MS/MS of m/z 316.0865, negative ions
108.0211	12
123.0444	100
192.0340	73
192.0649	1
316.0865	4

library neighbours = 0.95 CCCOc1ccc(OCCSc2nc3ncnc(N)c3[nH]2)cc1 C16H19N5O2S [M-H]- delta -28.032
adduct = [M-H]-
neutral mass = 317.0946
formula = C14H15N5O2S
class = Organoheterocyclic compounds / Imidazopyrimidines
groups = methoxy, thioether, benzene ring, imidazole, pyrimidine
name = 8-{[2-(2-methoxyphenoxy)ethyl]thio}-9H-purin-6-amine
smiles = COc1ccccc1OCCSc1nc2ncnc(N)c2[nH]1
instrument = Orbitrap ID-X
collision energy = NCE 20
